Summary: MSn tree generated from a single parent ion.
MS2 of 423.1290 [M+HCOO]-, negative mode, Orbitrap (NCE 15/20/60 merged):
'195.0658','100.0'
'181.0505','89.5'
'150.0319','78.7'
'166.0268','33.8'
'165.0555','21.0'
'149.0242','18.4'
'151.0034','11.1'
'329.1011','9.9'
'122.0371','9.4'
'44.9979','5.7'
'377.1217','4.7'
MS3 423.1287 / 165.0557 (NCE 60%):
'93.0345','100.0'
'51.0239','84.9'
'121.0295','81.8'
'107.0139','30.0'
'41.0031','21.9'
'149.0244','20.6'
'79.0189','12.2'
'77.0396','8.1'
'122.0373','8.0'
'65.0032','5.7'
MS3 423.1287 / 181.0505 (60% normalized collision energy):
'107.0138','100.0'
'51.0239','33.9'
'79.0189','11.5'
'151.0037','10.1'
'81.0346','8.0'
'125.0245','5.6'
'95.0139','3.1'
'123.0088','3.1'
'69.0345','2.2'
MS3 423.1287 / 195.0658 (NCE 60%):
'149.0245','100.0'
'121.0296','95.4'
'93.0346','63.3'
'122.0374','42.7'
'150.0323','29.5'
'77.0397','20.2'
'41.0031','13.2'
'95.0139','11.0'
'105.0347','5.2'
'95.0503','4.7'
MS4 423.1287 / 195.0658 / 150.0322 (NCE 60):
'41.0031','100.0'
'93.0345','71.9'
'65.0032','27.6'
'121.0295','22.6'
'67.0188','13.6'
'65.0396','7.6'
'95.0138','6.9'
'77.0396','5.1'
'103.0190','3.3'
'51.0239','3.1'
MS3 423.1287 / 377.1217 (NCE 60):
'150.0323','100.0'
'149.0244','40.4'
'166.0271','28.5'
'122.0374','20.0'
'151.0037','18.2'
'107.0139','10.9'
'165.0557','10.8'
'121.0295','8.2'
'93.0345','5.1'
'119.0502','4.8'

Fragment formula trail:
C20H23O10-, minus C11H14O7 gives C9H9O3-
C20H23O10-, minus C11H14O6 gives C9H9O4-
C20H23O10-, minus C10H12O6 gives C10H11O4-, minus C2H5O gives C8H6O3-
C20H23O10-, minus CH2O2 gives C19H21O8-
{"formula": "C19H22O8", "class": "Lignans, neolignans and related compounds", "smiles": "COC(=O)c1ccc(OC(CO)C(O)c2ccc(O)c(OC)c2)c(OC)c1"}
